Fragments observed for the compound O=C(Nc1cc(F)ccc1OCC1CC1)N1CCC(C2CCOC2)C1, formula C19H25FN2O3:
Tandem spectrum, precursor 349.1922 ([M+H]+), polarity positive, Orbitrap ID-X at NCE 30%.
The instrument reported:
295.146(24)
186.113(54)
168.102(100)
142.123(68)
140.107(74)
123.080(9)
98.060(14)
55.054(38)
